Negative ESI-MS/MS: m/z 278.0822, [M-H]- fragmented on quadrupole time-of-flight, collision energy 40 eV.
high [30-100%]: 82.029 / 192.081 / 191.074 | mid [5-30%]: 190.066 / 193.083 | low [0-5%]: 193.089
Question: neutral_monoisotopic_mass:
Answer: 279.0895
Question: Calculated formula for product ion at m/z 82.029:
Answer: C4H4NO-
Question: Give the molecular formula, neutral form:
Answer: C17H13NO3
Question: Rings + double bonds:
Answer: 12
Question: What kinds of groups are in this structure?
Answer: carboxylic acid; benzene ring
Question: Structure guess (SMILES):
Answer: Cc1onc(-c2ccc(-c3ccccc3)cc2)c1C(=O)O
